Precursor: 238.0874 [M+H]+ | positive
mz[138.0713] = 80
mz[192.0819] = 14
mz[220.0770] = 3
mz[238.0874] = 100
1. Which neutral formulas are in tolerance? C12H12FNO3 (0.0 ppm), C7H13ClFN5O (+3.6 ppm), C9H13F2NO4 (-4.8 ppm); 8 CHNOPSFCl formulas within 5 ppm
2. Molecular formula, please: C12H12FNO3
3. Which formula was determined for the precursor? C12H13FNO3+
4. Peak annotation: 192.0819 C11H11FNO+; 138.0713 C8H9FN+
5. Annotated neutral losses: CH2O2 (formic acid (or H2O + CO)) to 192.0819
6. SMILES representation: Cc1cc(N2CC(C(=O)O)CC2=O)ccc1F
7. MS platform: Orbitrap ID-X
8. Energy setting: NCE 20%
